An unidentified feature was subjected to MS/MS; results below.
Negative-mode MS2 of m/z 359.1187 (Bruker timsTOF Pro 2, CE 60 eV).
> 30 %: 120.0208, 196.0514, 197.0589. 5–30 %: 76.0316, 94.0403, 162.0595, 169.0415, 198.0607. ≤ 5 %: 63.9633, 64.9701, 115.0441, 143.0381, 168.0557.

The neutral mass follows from [M-H]- as 359.1187 + 1.0073 = 360.1260 Da.
96 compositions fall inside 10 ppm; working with C17H20N4O3S (+1.0 ppm; RDBE 10).
Diagnostic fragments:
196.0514 C11H6N3O-, loss of C6H13NO2S
162.0595 C6H12NO2S-, loss of C11H7N3O
120.0208 C5H2N3O-, loss of C12H17NO2S
94.0403 C4H4N3-, loss of C13H15NO3S
76.0316 C6H4-, loss of C11H15N4O3S
64.9701 HO2S-, loss of C17H18N4O
These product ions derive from O=S(=O)(c1cccc(C(=O)Nc2ccncn2)c1)N1CCCCCC1, molecular formula C17H20N4O3S.
